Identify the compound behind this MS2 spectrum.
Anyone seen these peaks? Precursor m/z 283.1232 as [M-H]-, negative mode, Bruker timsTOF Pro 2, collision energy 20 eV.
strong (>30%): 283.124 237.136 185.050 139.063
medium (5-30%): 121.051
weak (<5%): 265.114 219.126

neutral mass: 284.1307
precursor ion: C12H19N4O2S-
fragments: 237.136 C11H17N4O2-, 185.050 C6H9N4OS-, 139.063 C5H7N4O-
formula: C12H20N4O2S
rdbe: 5
groups: amide; thioether; pyrazole
smiles: CSc1nn(C)c(NC(=O)CC(C)(C)C)c1C(N)=O
